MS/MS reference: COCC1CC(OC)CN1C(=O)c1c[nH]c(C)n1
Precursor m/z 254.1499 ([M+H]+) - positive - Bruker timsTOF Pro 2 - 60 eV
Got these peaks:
[66.034,5.4] (C4H4N+)
[67.041,3.2] (C4H5N+)
[80.050,6.2] (C5H6N+)
[81.045,47.7] (C4H5N2+)
[82.029,3.7] (C4H4NO+)
[82.065,10.3] (C5H8N+)
[109.040,100.0] (C5H5N2O+)
CCS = 155.7
